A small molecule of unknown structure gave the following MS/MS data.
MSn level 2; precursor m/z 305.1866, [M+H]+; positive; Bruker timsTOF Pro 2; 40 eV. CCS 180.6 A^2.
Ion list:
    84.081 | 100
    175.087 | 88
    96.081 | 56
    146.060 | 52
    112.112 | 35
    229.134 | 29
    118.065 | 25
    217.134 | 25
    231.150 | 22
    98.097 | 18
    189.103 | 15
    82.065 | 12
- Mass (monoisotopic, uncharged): 304.1787
- Precursor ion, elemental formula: C17H25N2O3+
- Which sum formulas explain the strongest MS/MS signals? 175.087 C10H11N2O+, 146.060 C9H8NO+, 112.112 C7H14N+, 96.081 C6H10N+, 84.081 C5H10N+
- State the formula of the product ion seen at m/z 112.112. C7H14N+
- Neutral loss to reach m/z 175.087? C7H14O2
- MolecularFormula: C17H24N2O3
- Calc. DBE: 7
- Functional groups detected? methoxy; tertiary amine; nitrile; benzene ring; morpholine
- 2D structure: c1c(C#N)cccc1OCCN1CC(COC)OC(C)(C)C1
- Molecule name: 3-{2-[6-(methoxymethyl)-2,2-dimethylmorpholin-4-yl]ethoxy}benzonitrile
